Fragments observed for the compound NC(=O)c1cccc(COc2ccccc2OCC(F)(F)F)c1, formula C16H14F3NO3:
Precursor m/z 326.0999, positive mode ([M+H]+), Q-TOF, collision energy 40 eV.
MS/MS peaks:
77.0394 ... 5%
79.0548 ... 8%
91.0549 ... 4%
92.0500 ... 2%
92.0621 ... 4%
106.0655 ... 24%
116.0502 ... 4%
134.0607 ... 100%
Ion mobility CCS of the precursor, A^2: 166.0
